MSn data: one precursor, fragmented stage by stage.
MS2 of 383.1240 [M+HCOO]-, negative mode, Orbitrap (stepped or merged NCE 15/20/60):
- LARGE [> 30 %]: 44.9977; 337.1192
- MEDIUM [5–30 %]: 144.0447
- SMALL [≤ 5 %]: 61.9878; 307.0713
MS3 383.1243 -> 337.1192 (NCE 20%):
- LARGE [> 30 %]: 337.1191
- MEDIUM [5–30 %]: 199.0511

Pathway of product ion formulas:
C20H19N2O6- -(CH2O2)-> C19H17N2O4-
1. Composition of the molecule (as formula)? C19H18N2O4
2. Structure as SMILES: COc1cc(OC)cc(C(=O)NCc2cncc(-c3ccco3)c2)c1
